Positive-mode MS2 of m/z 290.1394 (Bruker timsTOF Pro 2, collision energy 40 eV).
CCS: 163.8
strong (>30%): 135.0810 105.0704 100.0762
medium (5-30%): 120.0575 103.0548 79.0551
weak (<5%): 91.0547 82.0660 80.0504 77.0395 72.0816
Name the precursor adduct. [M+H-NH3]+. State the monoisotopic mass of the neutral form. 306.1580. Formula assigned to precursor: C16H20NO4+. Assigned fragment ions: 135.0810 C9H11O+; 105.0704 C8H9+; 103.0548 C8H7+; 100.0762 C5H10NO+; 79.0551 C6H7+. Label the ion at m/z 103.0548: C8H7+. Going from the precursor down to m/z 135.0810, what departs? C7H9NO3. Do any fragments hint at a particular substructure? 100.0762 = methylene-morpholinium; 77.0395 = phenyl. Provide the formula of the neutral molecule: C16H22N2O4. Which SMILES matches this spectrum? c1(C(C)C(=O)N2CCOC(C)C2C(N)=O)cccc(OC)c1.
